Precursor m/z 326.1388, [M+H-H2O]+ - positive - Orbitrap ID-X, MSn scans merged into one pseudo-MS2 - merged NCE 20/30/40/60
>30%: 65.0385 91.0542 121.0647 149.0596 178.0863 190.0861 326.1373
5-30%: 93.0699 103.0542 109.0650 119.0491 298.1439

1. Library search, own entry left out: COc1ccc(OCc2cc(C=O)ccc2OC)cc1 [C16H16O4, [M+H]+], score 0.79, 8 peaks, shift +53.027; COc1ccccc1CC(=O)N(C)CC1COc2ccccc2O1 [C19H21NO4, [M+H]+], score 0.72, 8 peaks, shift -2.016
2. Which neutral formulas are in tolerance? C10H23FN5O5P (0.0 ppm), C19H21NO5 (+0.3 ppm), C9H22FN7O4S (-5.0 ppm); 26 CHNOPSFCl formulas within 5 ppm
3. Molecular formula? C19H21NO5
4. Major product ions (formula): 298.1439 C18H20NO3+; 190.0861 C11H12NO2+; 178.0863 C10H12NO2+; 149.0596 C9H9O2+; 121.0647 C8H9O+; 109.0650 C7H9O+; 91.0542 C7H7+; 65.0385 C5H5+
5. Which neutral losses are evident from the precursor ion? CO (carbon monoxide) to 298.1439
6. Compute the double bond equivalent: 10
7. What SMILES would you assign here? C(C)(O)(CNC(=O)COc1ccccc1C)c1ccc2c(c1)OCO2
